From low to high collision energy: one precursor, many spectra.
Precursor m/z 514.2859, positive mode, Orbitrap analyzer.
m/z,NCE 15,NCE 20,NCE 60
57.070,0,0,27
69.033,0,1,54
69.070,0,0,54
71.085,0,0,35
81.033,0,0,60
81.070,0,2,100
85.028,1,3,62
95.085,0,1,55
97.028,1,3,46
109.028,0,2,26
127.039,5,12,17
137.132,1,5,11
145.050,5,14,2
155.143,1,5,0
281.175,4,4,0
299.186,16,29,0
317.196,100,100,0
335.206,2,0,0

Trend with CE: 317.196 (C16H29O6+) dominant early, 81.070 (C6H9+) dominant late.
ADDUCT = [M+NH4]+
FRAGMENTS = 317.196 C16H29O6+, 299.186 C16H27O5+, 145.050 C6H9O4+, 137.132 C10H17+, 127.039 C6H7O3+, 109.028 C6H5O2+, 97.028 C5H5O2+, 95.085 C7H11+
FORMULA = C22H40O12
CLASS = Saccharolipids
SMILES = CC(C)CCCCCCC(=O)OCC1OC(OC2OC(CO)C(O)C(O)C2O)C(O)C(O)C1O
